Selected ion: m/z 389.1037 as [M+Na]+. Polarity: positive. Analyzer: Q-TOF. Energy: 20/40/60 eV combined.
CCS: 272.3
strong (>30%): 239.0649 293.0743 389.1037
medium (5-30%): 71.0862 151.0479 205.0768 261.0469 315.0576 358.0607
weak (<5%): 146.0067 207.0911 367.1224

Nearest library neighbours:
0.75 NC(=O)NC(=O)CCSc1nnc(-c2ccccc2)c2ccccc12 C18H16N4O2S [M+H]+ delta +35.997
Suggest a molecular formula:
C19H18N4O2S
For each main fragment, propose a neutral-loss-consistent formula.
358.0607 C18H13N3NaO2S+, 293.0743 C17H13N2OS+, 261.0469 C14H10N2NaS+, 239.0649 C14H11N2S+, 151.0479 C5H8N2NaO2+
Putative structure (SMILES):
CNC(=O)NC(=O)CCSc1nnc(-c2ccccc2)c2ccccc12
